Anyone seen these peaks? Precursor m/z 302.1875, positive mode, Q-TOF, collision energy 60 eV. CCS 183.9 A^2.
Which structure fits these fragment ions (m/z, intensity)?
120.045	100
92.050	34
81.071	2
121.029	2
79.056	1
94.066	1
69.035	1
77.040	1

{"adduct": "[M+H]+", "formula": "C17H23N3O2", "precursor_ion": "C17H24N3O2+", "smiles": "NC1CCCCC1NC(=O)c1ccc(NC(=O)C2CC2)cc1"}
